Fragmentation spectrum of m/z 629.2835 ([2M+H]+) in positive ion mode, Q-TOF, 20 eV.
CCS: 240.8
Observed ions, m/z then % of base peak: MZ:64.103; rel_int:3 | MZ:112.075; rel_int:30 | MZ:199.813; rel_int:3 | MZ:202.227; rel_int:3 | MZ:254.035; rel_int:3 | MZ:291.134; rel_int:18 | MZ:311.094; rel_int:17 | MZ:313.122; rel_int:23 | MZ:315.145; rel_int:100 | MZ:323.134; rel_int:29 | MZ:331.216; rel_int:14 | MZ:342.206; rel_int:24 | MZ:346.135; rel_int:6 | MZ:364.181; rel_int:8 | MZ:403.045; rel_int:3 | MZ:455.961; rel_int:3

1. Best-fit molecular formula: C16H18N4O3
2. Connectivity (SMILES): C12CCCC1(c1nc(C)no1)CN(C(=O)c1ccc(O)nc1)C2
